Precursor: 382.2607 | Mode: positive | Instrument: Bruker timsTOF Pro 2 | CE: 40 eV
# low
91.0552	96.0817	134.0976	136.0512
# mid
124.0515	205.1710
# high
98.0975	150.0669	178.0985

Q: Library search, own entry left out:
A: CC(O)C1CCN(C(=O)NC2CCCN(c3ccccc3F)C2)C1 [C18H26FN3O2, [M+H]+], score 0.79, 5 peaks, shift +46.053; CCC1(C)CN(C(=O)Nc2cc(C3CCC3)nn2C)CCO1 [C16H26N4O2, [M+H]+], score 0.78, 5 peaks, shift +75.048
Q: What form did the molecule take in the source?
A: [M+H]+
Q: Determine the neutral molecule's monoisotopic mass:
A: 381.2529
Q: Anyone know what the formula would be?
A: C22H31N5O
Q: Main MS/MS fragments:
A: 205.1710 C13H21N2+, 178.0985 C9H12N3O+, 150.0669 C7H8N3O+, 124.0515 C5H6N3O+, 98.0975 C6H12N+
Q: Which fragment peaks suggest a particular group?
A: 91.0552 = benzyl/tropylium
Q: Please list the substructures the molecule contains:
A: tertiary amine; urea; benzene ring; piperidine; pyrazole
Q: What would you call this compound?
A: 1-benzyl-3-(3-cyclobutyl-1-methyl-1H-pyrazol-5-yl)-1-(1-methylpiperidin-4-yl)urea
Q: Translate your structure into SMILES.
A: CN1CCC(N(Cc2ccccc2)C(=O)Nc2cc(C3CCC3)nn2C)CC1
